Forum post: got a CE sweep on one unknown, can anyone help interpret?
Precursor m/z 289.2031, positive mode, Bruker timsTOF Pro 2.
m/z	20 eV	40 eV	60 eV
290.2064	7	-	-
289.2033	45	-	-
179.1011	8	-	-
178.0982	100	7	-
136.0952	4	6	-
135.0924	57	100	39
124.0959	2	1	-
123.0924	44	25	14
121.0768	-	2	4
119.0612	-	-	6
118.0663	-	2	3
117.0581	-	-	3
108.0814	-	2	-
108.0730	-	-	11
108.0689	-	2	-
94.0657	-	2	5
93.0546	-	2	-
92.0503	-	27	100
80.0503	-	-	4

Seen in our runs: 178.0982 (C9H12N3O+) tops the low-energy scan, 92.0503 (C6H6N+) tops the high-energy scan.
1. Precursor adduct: [M+H]+
2. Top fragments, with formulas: 178.0982 C9H12N3O+; 135.0924 C8H11N2+; 123.0924 C7H11N2+; 92.0503 C6H6N+
3. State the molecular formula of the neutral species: C16H24N4O
4. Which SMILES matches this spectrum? CN(C)c1ncccc1CNC(=O)NC1CC2CCC1C2
5. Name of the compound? 3-{bicyclo[2.2.1]heptan-2-yl}-1-{[2-(dimethylamino)pyridin-3-yl]methyl}urea
